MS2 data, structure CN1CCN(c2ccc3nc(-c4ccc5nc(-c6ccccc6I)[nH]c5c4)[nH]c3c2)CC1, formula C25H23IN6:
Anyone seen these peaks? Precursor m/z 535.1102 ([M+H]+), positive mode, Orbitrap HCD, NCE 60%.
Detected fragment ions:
major:
70.0647 [C4H8N+] / 310.1212 [C20H14N4+] / 337.1322 [C21H15N5+] / 338.1396 [C21H16N5+] / 351.1475 [C22H17N5+]
moderate:
58.0648 [C3H8N+] / 71.0725 [C4H9N+] / 408.2062 [C25H24N6+]
